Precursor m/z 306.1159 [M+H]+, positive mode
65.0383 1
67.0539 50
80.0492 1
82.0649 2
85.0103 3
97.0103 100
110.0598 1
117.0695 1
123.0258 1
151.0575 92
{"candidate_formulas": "C16H19NO3S (+0.2 ppm), C6H15ClF3N9 (-1.6 ppm), C11H19F4NO2S (+4.5 ppm); 20 CHNOPSFCl formulas within 5 ppm", "formula": "C16H19NO3S", "fragments": "151.0575 C9H11S+, 97.0103 C5H5S+, 67.0539 C5H7+", "smiles": "O=C(NCC(O)c1ccoc1)C1(c2cccs2)CCCC1", "instrument": "Orbitrap ID-X", "collision_energy": "60% (normalized)"}
